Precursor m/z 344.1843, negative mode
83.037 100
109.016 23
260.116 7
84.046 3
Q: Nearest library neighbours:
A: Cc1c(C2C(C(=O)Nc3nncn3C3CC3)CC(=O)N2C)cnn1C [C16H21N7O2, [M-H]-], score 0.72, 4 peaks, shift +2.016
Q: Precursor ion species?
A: [M-H]-
Q: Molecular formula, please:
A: C16H23N7O2
Q: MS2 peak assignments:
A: 109.016 C3HN4O-, 83.037 C2H3N4-
Q: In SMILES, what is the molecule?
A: CC(C)n1ncnc1NC(=O)C1CCC(=O)N(C)C1c1nccn1C
Q: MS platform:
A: Bruker timsTOF Pro 2
Q: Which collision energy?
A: 60 eV
Q: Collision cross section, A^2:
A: 182.7
